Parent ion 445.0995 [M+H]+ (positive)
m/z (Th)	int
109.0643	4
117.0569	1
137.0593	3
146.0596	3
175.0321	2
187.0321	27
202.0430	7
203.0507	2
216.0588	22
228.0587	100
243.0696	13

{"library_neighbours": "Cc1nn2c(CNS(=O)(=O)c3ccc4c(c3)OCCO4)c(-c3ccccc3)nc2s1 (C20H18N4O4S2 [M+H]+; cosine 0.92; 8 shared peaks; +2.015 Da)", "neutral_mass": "444.0926", "candidate_formulas": "C12H22ClN6O8P (-0.7 ppm), C20H20N4O4S2 (-0.8 ppm), C21H18F5O3P (+1.9 ppm); 177 CHNOPSFCl formulas within 5 ppm", "formula": "C20H20N4O4S2", "smiles": "c1cc(OC)c(S(=O)(=O)NCc2c(-c3ccccc3)nc3sc(C)nn23)cc1OC", "name": "2,5-DIMETHOXY-N-({2-METHYL-6-PHENYLIMIDAZO[2,1-B][1,3,4]THIADIAZOL-5-YL}METHYL)BENZENE-1-SULFONAMIDE", "instrument": "Orbitrap ID-X", "collision_energy": "NCE 45"}
